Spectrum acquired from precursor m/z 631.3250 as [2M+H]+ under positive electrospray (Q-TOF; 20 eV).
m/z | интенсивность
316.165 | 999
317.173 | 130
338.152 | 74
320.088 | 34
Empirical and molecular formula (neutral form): C17H21N3O3
Parent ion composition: C34H43N6O6+
Which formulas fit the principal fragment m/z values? 316.165 C17H22N3O3+
